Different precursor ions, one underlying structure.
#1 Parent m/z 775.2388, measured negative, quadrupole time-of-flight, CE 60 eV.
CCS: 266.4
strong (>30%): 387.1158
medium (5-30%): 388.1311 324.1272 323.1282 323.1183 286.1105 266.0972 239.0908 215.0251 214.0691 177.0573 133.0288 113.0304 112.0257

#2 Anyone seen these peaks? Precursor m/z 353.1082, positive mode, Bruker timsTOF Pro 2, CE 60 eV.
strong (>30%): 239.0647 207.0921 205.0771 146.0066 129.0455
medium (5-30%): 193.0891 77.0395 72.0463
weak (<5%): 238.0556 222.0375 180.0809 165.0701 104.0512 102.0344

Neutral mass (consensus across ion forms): 388.1230 from 775.2388 as [2M-H]-; 388.1221 from 353.1082 as [M+H-2H2O]+
Formula: C20H18F2N2O4
Fragments: from the [M+H-2H2O]+ precursor, 222.0375 C11H6F2NO2+, 205.0771 C11H10FN2O+, 72.0463 C3H6NO+
Smiles: CNC(=O)CN(Cc1ccc(C(F)F)cc1)C(=O)c1cccc2c1OC(=O)C2
